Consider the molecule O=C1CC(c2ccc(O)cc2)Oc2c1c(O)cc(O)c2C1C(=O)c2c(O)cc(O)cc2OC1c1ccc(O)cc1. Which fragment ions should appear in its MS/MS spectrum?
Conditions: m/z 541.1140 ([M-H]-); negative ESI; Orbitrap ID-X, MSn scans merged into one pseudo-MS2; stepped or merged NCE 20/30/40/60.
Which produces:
41.003	40% <C2HO->
57.034	31% <C3H5O->
65.003	51%
107.014	35% <C6H3O2->
151.004	31% <C7H3O4->
223.039	26% <C14H7O3->
389.101	41% <C23H17O6->
415.080	100% <C24H15O7->
